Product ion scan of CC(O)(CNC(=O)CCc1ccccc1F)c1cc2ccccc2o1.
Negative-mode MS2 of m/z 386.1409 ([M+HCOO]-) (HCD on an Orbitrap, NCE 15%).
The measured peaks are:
1) 386.1401[2]
2) 340.1346[39] "C20H19FNO3-"
3) 320.1276[3] "C20H18NO3-"
4) 222.0928[8]
5) 202.0866[35] "C12H12NO2-"
6) 44.9977[100]
